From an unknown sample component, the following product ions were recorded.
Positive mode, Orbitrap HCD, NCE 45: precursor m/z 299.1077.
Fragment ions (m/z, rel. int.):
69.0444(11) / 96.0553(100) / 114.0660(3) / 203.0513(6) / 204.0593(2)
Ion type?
[M+H]+
Empirical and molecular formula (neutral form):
C14H14N6S
What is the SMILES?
Cc1cc(SCc2cnn(C)n2)nc(-c2ccccn2)n1
